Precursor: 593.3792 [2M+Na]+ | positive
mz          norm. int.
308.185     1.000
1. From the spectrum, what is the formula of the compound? C16H23N5
2. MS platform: Bruker timsTOF Pro 2
3. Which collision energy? 20 eV
4. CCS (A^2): 266.7
